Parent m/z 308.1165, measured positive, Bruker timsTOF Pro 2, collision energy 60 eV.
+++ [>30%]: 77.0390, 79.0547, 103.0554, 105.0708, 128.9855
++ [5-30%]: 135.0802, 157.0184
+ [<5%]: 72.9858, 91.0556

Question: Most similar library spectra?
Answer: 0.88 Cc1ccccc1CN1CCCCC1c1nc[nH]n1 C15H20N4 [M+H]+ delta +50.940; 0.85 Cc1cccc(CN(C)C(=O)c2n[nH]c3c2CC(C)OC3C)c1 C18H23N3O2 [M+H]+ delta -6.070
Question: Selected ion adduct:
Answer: [M+H]+
Question: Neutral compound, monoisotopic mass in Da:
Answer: 307.1088
Question: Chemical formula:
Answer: C15H18ClN3O2
Question: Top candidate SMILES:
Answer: CCn1ncc(Cl)c1C(=O)NCc1cccc(OC)c1C
